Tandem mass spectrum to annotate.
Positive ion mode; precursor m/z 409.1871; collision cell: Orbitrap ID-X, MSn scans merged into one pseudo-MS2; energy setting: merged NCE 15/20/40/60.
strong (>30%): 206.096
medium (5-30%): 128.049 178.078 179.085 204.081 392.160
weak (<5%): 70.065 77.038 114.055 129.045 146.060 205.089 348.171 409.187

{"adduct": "[M+H]+", "neutral_mass": "408.1798", "precursor_ion": "C22H25N4O4+", "fragments": "392.160 C22H22N3O4+; 206.096 C15H12N+; 204.081 C15H10N+; 128.049 C9H6N+; 70.065 C4H8N+", "neutral_losses": "H3N (ammonia) to 392.160", "formula": "C22H24N4O4", "rdbe": "13", "groups": "carboxylic acid, amide, urea, benzene ring, indole", "smiles": "NC(=O)NCCCC(NC(=O)Cn1c(-c2ccccc2)cc2ccccc21)C(=O)O", "name": "EiM08-07336"}
